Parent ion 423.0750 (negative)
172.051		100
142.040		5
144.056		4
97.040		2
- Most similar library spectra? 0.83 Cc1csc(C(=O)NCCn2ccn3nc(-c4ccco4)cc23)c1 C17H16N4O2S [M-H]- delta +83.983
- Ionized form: [M-H]-
- Suggest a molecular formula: C18H15F3N4O3S
- What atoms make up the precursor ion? C18H14F3N4O3S-
- Identify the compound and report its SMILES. c12cc(-c3ccco3)nn1ccn2CCNS(=O)(=O)c1ccc(C(F)(F)F)cc1
- Instrument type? Orbitrap ID-X
- Energy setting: 45% (normalized)
